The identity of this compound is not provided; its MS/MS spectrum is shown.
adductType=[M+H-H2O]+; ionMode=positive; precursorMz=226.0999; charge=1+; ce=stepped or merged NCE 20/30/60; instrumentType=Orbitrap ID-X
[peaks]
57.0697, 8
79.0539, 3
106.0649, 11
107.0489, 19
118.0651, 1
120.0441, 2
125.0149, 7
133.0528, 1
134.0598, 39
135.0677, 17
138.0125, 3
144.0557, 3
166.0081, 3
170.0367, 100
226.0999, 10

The [M+H-H2O]+ assignment implies a neutral mass of 226.0999 + 17.0033 = 243.1032 Da.
At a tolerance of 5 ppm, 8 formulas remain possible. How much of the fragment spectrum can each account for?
C7H15F2N3O4 +0.5 ppm, 52%
C12H18ClNO2 +2.4 ppm, 95%
C11H18NO3P +3.1 ppm, 95%
C10H17N3O2S -3.9 ppm, 46%
Candidates C12H18ClNO2 and C11H18NO3P explain the spectrum equally; C12H18ClNO2 is correct (+2.4 ppm, RDBE 4).
Main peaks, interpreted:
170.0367 C8H9ClNO+, loss of butene (C4H8)
135.0677 C8H9NO+, loss of C4H8Cl
134.0598 C8H8NO+, loss of C4H9Cl
125.0149 C7H6Cl+, loss of C5H11NO; chlorobenzyl
107.0489 C7H7O+, loss of C5H10ClN
106.0649 C7H8N+, loss of C5H9ClO
79.0539 C6H7+, loss of C6H10ClNO
57.0697 C4H9+, loss of C8H8ClNO; butyl cation
Cleavage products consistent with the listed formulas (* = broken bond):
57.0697 *C(C)(C)C
This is Hoku-81 (C12H18ClNO2): CC(C)(C)NCC(O)c1ccc(O)cc1Cl
